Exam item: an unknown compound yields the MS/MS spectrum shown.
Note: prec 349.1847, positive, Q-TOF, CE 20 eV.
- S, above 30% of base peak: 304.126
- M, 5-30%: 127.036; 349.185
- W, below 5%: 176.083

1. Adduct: [M+H]+
2. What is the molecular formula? C18H22F2N4O
3. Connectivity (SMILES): CNc1cc(C(=O)N(CCN(C)C)Cc2ccc(F)c(F)c2)ccn1
4. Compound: N-[(3,4-difluorophenyl)methyl]-N-[2-(dimethylamino)ethyl]-2-(methylamino)pyridine-4-carboxamide
